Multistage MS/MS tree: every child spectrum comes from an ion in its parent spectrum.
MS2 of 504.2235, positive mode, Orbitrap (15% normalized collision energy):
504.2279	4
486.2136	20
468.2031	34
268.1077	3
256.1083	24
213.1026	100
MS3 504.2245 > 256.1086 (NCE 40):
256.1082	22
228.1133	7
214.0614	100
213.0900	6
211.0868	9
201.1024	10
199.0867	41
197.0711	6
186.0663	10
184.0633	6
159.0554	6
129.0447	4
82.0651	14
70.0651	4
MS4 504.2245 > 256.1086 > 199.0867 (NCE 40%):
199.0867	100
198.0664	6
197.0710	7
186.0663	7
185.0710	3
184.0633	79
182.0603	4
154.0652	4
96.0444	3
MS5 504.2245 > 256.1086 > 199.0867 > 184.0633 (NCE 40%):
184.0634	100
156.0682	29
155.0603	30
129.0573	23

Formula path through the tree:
C27H30N5O5+ -(C13H16N2O3)-> C14H14N3O2+ -(C2H3NO)-> C12H11N2O+ -(CH3)-> C11H8N2O+
adduct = [M+H]+
formula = C27H29N5O5
class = Organoheterocyclic compounds > Diazanaphthalenes > Benzodiazines
name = Scequinadoline I
smiles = CC(C)C1(O)NC(=O)C(CC2(O)c3ccccc3N3C(=O)C(C)(C)NC32)n2c1nc1ccccc1c2=O
reported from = Pseudallescheria boydii
